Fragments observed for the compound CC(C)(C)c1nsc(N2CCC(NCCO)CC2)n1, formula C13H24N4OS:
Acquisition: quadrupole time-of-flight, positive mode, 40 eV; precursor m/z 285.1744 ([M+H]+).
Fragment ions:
170.0751,999 (C7H12N3S+)
114.0374,436
224.1232,388 (C11H18N3S+)
141.0486,289 (C6H9N2S+)
109.0760,142 (C6H9N2+)
116.0537,125
196.0919,106 (C9H14N3S+)
87.0014,106 (C2H3N2S+)
82.0652,92 (C5H8N+)
84.0807,88 (C5H10N+)
108.0675,80 (C6H8N2+)
